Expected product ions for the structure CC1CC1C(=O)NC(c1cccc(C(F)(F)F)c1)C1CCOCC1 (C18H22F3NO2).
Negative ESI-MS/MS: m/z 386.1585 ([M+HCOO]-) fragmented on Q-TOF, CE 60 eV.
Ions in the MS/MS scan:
mass: 145.026,98.061,256.098,81.033,256.091
rel_int: 100,38,11,9,9
ion: C7H4F3-,C5H8NO-,-,C5H5O-,-
CCS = 203.4
